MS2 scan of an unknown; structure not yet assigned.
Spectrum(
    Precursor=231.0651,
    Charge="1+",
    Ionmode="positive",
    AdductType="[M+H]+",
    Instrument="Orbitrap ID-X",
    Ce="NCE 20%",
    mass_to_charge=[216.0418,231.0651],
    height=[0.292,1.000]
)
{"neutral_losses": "CH3 (a methyl radical) to 216.0418", "formula": "C13H10O4", "name": "Visnagin", "smiles": "COc1c2ccoc2cc2oc(C)cc(=O)c12", "reported_from": "Ammi visnaga, Pimpinella wallichiana, Pimpinella monoica"}
